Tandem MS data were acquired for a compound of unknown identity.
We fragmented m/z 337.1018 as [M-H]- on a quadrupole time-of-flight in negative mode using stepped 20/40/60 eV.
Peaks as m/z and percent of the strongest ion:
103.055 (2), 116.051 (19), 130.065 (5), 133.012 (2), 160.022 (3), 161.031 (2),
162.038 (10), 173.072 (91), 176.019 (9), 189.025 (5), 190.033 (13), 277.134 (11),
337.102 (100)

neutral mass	338.1089
formula	C19H18N2O2S
groups	amide; benzene ring; thiazole
smiles	Cc1ccccc1CNC(=O)Cn1cc(-c2ccccc2)sc1=O
